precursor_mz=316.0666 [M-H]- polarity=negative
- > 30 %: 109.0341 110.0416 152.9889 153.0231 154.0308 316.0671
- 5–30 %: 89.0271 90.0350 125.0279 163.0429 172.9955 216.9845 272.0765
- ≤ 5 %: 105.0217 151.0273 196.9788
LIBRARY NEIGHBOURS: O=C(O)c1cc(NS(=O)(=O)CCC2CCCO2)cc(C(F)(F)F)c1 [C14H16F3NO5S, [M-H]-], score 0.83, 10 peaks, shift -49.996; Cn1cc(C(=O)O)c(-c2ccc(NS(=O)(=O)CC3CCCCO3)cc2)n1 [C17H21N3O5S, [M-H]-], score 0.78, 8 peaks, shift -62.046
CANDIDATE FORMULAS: C11H10F3N5O3 (+1.0 ppm), C13H16FNO5S (+1.7 ppm), C19H12ClN3 (+6.0 ppm); 57 CHNOPSFCl formulas within 10 ppm
FORMULA: C13H16FNO5S
SMILES: O=C(O)c1ccc(F)c(NS(=O)(=O)CC2CCCCO2)c1
NAME: 4-fluoro-3-[(oxan-2-yl)methanesulfonamido]benzoic acid
INSTRUMENT: Bruker timsTOF Pro 2
COLLISION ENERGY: 40 eV
CCS: 169.5
